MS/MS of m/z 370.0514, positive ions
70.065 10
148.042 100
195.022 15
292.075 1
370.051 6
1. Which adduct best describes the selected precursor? [M+H]+
2. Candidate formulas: C13H17ClFNO6S (-2.1 ppm), C14H15N3O5S2 (-3.2 ppm), C10H17ClN5O4PS (+3.8 ppm); 74 CHNOPSFCl formulas within 5 ppm
3. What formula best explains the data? C14H15N3O5S2
4. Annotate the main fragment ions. 195.022 C8H7N2O2S+; 148.042 C5H10NO2S+; 70.065 C4H8N+
5. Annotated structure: CS(=O)(=O)N1CCCC1C(=O)Nc1nc2cc3c(cc2s1)OCO3
6. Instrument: Orbitrap ID-X
7. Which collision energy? NCE 30%
